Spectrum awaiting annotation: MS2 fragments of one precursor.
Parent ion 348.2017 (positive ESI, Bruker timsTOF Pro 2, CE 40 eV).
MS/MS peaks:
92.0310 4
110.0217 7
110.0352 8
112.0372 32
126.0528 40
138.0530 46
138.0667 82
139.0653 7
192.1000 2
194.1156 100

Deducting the [M+H]+ adduct from the precursor gives 348.2017 - 1.0073 = 347.1944 Da.
Of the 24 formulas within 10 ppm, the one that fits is C15H24F3N5O (+3.3 ppm, RDBE 5).
Fragment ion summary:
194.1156 C9H15F3N+, loss of C6H10N4O
138.0667 C6H8N3O+, loss of C9H17F3N2
138.0530 C5H7F3N+, loss of C10H18N4O
126.0528 C4H7F3N+, loss of C11H18N4O
112.0372 C3H5F3N+, loss of C12H20N4O
110.0352 C4H4N3O+, loss of C11H21F3N2
110.0217 C3H3F3N+, loss of C12H22N4O
92.0310 C3H4F2N+, loss of C12H21FN4O
Fragment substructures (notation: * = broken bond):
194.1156 *C(C)C1CCN(CC(F)(F)F)CC1
138.0667 *C(=O)c1nn(CC)nc1C
110.0352 *C(=O)c1nn(*)nc1C
Spectrum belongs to 2-ethyl-5-methyl-N-{1-[1-(2,2,2-trifluoroethyl)piperidin-4-yl]ethyl}-2H-1,2,3-triazole-4-carboxamide (C15H24F3N5O); structure given as CCn1nc(C)c(C(=O)NC(C)C2CCN(CC(F)(F)F)CC2)n1.
